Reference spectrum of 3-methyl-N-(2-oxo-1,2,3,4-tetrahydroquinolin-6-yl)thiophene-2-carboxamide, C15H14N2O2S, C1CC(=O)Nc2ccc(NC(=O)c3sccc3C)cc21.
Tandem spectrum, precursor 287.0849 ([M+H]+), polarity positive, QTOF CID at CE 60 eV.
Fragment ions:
> 97.0111|0.242 C5H5S+
> 106.0654|0.036 C7H8N+
> 116.0496|0.052 C8H6N+
> 117.0572|0.055 C8H7N+
> 125.0061|1.000 C6H5OS+
> 133.0762|0.085 C8H9N2+
> 134.0607|0.041 C8H8NO+
> 143.0607|0.037 C9H7N2+
> 147.0558|0.075 C8H7N2O+
> 161.0712|0.055 C9H9N2O+
> 162.0802|0.049 C9H10N2O+
